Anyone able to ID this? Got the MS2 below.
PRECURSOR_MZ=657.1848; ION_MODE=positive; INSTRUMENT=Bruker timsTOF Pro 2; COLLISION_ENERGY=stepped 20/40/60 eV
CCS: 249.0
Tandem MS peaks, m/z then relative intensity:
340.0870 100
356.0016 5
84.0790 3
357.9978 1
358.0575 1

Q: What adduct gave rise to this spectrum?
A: [2M+Na]+
Q: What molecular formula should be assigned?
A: C16H13F2N3O2
Q: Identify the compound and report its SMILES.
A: NC(=O)c1ccc(C(=O)N2CCCc3c(F)cc(F)cc32)nc1
